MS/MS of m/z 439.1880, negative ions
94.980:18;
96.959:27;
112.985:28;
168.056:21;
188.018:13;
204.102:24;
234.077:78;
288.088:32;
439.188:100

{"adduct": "[M-H]-", "formula": "C25H24N6O2", "groups": "amide; benzene ring; pyrazole", "smiles": "c1(-c2cc3c4nnc(CCC(=O)NCc5cccc(OCC)c5)n4ccn3n2)ccccc1", "instrument": "Orbitrap ID-X", "collision_energy": "merged NCE 20/45/60"}
